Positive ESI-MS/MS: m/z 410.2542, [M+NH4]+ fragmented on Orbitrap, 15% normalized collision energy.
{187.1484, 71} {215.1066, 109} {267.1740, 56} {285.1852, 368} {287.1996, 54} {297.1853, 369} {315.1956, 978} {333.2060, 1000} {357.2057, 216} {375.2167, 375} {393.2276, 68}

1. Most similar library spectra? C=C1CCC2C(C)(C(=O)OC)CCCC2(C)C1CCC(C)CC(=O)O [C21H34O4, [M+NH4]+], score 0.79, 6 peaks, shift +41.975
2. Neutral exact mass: 392.2199
3. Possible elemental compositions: C18H29ClN8 (0.0 ppm), C23H36OS2 (-1.0 ppm), C22H32O6 (+1.2 ppm), C17H33ClF4N2O (-3.5 ppm); 29 CHNOPSFCl formulas within 5 ppm
4. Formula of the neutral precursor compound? C22H32O6
5. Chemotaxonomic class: Prenol lipids / Diterpenoids
6. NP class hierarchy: Terpenoids > Diterpenoids
7. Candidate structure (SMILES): CC(=O)OCC(=CC(=O)O)CCC1C(C=O)=CC(O)C2C(C)(C)CCCC12C
